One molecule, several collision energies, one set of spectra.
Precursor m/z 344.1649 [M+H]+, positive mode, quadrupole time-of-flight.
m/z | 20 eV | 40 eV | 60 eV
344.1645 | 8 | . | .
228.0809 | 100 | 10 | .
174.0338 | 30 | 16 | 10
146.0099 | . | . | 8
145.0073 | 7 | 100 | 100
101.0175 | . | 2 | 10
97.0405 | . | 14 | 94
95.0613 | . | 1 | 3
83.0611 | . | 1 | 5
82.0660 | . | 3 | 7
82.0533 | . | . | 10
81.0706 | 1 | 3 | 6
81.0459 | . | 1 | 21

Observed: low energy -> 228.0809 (C9H14N3O2S+) base peak; high energy -> 145.0073 (C4H5N2O2S+) base peak.
Peak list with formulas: 228.0809 C9H14N3O2S+; 145.0073 C4H5N2O2S+; 82.0533 C4H6N2+; 81.0459 C4H5N2+. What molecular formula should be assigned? C15H25N3O4S. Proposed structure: Cn1nccc1S(=O)(=O)N1CCC(OCC2CCCCO2)CC1. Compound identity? 1-[(1-methyl-1H-pyrazol-5-yl)sulfonyl]-4-[(oxan-2-yl)methoxy]piperidine.
